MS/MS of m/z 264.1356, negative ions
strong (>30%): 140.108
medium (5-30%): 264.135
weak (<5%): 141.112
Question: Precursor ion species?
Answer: [M-H]-
Question: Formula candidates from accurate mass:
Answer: C13H19N3O3 (+0.9 ppm), C11H16FN7 (-8.5 ppm), C13H19F4N (-9.4 ppm); 10 CHNOPSFCl formulas within 10 ppm
Question: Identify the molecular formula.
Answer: C13H19N3O3
Question: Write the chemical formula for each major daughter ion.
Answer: 140.108 C8H14NO-
Question: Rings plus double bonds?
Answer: 6
Question: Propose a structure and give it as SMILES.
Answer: n1(CC(=O)O)ccc(NC(=O)C2CCCC(C)C2)n1
Question: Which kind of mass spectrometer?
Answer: Bruker timsTOF Pro 2
Question: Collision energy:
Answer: 20 eV
Question: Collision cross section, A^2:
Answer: 170.1
